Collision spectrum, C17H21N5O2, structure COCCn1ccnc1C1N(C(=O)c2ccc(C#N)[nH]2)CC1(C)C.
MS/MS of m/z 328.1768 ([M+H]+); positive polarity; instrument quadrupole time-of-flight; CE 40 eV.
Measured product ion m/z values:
major, > 30 %	123.0924 [C7H11N2+], 181.1345 [C10H17N2O+]
moderate, 5–30 %	119.0248 [C6H3N2O+]
minor, ≤ 5 %	137.1080 [C8H13N2+], 149.1081 [C9H13N2+], 153.1029, 193.1342 [C11H17N2O+]
